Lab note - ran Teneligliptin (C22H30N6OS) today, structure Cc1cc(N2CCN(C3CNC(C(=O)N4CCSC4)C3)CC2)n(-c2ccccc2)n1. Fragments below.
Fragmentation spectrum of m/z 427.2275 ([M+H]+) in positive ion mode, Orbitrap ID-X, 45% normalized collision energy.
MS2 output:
68.0495=56 <C4H6N+>
70.0651=3 <C4H8N+>
90.0372=3 <C3H8NS+>
128.0528=4 <C6H10NS+>
185.0745=3 <C8H13N2OS+>
200.1184=8 <C12H14N3+>
239.1295=6 <C14H15N4+>
240.1372=6
243.1607=100 <C14H19N4+>
267.1607=11 <C16H19N4+>
284.1875=6 <C16H22N5+>
427.2273=4 <C22H31N6OS+>
